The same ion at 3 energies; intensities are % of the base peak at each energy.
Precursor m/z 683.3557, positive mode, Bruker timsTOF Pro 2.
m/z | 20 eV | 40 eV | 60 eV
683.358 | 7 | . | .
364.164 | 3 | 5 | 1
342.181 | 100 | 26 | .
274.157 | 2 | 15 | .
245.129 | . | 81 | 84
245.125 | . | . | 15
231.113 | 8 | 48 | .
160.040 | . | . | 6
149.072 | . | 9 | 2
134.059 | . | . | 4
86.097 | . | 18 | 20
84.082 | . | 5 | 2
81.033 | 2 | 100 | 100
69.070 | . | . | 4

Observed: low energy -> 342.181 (C19H24N3O3+) base peak; high energy -> 81.033 (C5H5O+) base peak.
{"adduct": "[2M+H]+", "formula": "C19H23N3O3", "smiles": "O=C(NCc1cccc(C(=O)NCc2ccco2)c1)NCC1CCC1"}
